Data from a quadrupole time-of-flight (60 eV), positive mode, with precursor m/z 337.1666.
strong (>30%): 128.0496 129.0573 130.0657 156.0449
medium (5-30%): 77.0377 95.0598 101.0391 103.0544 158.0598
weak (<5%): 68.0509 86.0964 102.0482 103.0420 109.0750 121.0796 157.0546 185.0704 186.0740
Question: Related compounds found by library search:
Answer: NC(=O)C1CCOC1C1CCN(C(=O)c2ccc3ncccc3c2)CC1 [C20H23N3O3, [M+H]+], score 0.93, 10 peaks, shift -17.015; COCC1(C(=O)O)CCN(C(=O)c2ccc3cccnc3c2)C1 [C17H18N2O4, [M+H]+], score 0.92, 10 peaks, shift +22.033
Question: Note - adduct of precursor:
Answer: [M+H]+
Question: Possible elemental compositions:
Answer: C13H25ClF4N2O (+0.5 ppm), C19H20N4O2 (+2.1 ppm), C17H25N2O3P (-2.8 ppm), C12H17FN10O (+6.7 ppm); 44 CHNOPSFCl formulas within 10 ppm
Question: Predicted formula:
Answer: C19H20N4O2
Question: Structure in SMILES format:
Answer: Cn1cc(C2CN(C(=O)c3ccc4ncccc4c3)CC2CO)cn1
